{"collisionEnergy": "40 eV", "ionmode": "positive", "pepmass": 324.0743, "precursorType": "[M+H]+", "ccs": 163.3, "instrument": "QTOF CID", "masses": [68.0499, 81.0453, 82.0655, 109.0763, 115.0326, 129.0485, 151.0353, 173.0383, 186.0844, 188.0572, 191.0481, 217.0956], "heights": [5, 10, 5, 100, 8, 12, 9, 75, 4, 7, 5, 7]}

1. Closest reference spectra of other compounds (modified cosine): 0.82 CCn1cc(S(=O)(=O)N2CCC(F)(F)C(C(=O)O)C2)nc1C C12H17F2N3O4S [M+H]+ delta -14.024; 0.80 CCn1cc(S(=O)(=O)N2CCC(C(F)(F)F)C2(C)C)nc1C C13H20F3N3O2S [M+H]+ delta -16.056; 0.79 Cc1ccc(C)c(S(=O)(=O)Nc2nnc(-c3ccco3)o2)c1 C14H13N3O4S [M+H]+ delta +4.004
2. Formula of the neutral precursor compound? C10H12F3N5O2S
3. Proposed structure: CCn1cc(S(=O)(=O)Nc2c[nH]nc2C(F)(F)F)nc1C
